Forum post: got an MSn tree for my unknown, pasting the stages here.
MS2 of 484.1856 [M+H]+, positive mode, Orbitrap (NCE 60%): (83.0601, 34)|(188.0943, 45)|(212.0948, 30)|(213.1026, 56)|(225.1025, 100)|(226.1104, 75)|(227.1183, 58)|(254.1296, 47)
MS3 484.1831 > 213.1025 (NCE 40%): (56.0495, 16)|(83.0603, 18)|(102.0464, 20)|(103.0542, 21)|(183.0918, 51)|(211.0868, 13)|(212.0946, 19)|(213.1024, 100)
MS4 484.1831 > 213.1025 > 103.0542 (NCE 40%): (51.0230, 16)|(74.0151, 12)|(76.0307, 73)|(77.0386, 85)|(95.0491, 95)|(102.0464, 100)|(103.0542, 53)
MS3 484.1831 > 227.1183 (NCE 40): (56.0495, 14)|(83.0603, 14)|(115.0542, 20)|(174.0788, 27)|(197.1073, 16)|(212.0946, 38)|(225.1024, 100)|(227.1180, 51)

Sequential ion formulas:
C26H25F3N3O3+ -(C13H12F3NO2)-> C13H13N2O+ -(C5H6N2O)-> C8H7+
C26H25F3N3O3+ -(C12H10F3NO2)-> C14H15N2O+
1. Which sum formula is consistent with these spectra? C26H24F3N3O3
2. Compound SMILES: COc1cc(C=C2CCC3COCC(c4cc(F)c(F)c(F)c4)N3C2=O)ccc1-n1cnc(C)c1
3. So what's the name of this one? gamma-Secretase Modulators
